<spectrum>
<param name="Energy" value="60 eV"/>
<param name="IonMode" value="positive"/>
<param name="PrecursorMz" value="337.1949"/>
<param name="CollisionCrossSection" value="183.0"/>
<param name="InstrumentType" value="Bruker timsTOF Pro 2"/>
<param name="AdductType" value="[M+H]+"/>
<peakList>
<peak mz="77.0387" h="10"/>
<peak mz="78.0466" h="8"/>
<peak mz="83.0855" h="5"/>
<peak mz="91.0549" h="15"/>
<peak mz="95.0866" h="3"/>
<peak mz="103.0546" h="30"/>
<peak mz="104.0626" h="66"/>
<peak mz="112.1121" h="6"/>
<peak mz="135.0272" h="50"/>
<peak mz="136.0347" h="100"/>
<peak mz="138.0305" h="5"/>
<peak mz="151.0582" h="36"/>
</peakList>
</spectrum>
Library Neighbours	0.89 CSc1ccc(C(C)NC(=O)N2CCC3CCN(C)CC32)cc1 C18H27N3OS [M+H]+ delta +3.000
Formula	C18H28N2O2S
Rdbe	6
Groups	methoxy, urea, thioether, benzene ring
Smiles	COC1(C)CCCN(C(=O)NC(C)c2ccc(SC)cc2)CC1
